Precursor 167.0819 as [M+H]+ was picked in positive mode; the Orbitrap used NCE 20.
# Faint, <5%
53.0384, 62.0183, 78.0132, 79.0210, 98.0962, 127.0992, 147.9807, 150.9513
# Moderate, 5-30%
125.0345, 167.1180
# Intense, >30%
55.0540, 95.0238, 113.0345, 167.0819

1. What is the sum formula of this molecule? C8H10N2O2
2. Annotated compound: 1-(cyclopropylmethyl)-1H-pyrazole-5-carboxylic acid
3. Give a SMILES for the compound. C1CC1Cn1nccc1C(=O)O
